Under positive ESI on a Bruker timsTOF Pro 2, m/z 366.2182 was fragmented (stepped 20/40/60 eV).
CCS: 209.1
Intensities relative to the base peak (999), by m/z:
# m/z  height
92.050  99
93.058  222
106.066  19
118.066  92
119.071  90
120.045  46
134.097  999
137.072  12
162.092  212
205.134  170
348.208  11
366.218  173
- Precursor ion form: [M+H]+
- Determine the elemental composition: C22H27N3O2
- SMILES: CCCC(C(=O)Nc1ccc(C(=O)NC2CCCC2)cc1)c1ccccn1
